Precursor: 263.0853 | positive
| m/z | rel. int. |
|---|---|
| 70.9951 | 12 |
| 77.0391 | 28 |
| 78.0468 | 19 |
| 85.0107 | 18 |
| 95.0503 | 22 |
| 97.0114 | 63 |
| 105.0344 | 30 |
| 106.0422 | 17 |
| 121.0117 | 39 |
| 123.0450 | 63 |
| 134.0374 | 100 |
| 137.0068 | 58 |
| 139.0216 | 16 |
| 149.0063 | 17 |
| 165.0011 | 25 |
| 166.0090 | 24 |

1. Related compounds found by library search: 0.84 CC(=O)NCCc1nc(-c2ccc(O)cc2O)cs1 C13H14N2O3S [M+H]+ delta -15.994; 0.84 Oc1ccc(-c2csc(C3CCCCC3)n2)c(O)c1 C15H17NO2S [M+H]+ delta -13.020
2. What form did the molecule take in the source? [M+H]+
3. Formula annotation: C13H14N2O2S
4. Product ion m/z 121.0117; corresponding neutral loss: C6H10N2O2
5. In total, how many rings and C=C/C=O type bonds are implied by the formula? 8
6. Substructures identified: phenol, secondary amine, benzene ring, pyrrolidine, thiazole
7. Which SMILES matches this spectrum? Oc1ccc(-c2csc(C3CCNC3)n2)c(O)c1
8. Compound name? 4-[2-(pyrrolidin-3-yl)-1,3-thiazol-4-yl]benzene-1,3-diol
9. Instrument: Bruker timsTOF Pro 2
10. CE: 60 eV
11. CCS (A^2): 159.1
